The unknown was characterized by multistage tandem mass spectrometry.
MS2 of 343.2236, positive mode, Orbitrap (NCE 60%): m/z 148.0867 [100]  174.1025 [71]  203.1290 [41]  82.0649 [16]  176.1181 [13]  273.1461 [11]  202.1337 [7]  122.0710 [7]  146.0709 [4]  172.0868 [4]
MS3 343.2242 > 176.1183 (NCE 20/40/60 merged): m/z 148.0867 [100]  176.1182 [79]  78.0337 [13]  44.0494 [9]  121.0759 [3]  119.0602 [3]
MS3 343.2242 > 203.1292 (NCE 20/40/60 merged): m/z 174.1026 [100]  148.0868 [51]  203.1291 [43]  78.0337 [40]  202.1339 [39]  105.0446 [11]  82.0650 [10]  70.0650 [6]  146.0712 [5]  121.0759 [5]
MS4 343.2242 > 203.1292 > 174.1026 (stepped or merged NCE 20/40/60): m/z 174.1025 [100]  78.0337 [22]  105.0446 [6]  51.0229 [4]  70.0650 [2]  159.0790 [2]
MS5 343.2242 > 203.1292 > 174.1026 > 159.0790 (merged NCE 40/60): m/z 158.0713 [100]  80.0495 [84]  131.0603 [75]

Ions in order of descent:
C18H27N6O+ -(C8H13N3O)-> C10H14N3+
C18H27N6O+ -(C7H12N2O)-> C11H15N4+ -(CH3N)-> C10H12N3+ -(CH3)-> C9H9N3+
adduct: [M+H]+
formula: C18H26N6O
smiles: n1cnc(N2CCN(Cc3nc(C(C)C)no3)CC2)cc1C1CCC1
